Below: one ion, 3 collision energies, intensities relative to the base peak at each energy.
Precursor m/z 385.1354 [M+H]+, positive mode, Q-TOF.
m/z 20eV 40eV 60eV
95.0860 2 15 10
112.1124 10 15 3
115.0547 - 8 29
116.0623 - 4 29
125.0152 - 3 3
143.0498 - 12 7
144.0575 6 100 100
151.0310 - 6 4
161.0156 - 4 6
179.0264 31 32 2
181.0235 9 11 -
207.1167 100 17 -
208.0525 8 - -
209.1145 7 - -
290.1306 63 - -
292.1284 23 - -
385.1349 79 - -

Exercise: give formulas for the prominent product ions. 290.1306 C17H21ClNO+; 179.0264 C10H8ClO+; 143.0498 C10H7O+; 116.0623 C9H8+; 115.0547 C9H7+; 112.1124 C7H14N+; 95.0860 C7H11+
What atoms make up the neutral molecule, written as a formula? C18H25ClN2O3S
Write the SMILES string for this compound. CS(=O)(=O)NC1CCCCC1CNC(=O)C1CC1c1ccc(Cl)cc1
Identify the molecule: rac-(1R,2R)-2-(4-chlorophenyl)-N-[(2-methanesulfonamidocyclohexyl)methyl]cyclopropane-1-carboxamide
